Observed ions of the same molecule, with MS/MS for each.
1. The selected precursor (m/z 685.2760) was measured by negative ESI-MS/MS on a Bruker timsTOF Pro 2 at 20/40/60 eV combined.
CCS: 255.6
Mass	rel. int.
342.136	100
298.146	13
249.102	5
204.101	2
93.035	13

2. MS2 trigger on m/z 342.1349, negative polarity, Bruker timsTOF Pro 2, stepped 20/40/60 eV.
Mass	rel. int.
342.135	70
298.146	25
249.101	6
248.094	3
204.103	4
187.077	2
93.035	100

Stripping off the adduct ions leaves 343.1416 from 685.2760 as [2M-H]-, 343.1422 from 342.1349 as [M-H]-.
formula: C19H21NO5
fragments: from the [2M-H]- precursor, 342.136 C19H20NO5-, 298.146 C18H20NO3-, 93.035 C6H5O-
smiles: Cc1oc(C(=O)N2CCC(C)(C(=O)O)C2)cc1COc1ccccc1
